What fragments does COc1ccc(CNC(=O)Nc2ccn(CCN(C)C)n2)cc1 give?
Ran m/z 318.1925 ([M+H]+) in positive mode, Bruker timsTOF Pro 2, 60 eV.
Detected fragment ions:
+++ (> 30 %): 121.0655 [C8H9O+]
++ (5–30 %): 77.0398 [C6H5+] 78.0474 [C6H6+] 91.0552 [C7H7+]
+ (≤ 5 %): 72.0824 [C4H10N+] 106.0422
Collision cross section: 178.9
